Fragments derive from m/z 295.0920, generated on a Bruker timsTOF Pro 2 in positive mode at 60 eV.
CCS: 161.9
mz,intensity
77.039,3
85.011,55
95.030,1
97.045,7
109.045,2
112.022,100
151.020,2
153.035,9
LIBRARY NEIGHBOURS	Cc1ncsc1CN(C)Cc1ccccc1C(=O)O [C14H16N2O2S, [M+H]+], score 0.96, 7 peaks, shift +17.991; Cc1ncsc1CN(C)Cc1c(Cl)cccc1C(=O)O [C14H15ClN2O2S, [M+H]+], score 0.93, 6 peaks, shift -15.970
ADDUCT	[M+H]+
FORMULA	C14H15FN2O2S
FRAGMENTS	153.035 C8H6FO2+, 112.022 C5H6NS+, 97.045 C6H6F+
DIAGNOSTIC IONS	109.045 = fluorobenzyl
SMILES	Cc1ncsc1CN(C)Cc1ccc(F)cc1C(=O)O
